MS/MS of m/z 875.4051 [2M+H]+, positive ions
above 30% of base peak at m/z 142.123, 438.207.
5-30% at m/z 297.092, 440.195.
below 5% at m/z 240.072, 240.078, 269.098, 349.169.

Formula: C21H31N3O5S
Precursor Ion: C42H63N6O10S2+
Fragments: 142.123 C8H16NO+
Smiles: CCN(CC)S(=O)(=O)c1cccc(C(=O)NCC(=O)N2CCCC3COCCC32)c1
Instrument: Bruker timsTOF Pro 2
Collision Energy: 20/40/60 eV combined
Ccs: 287.9
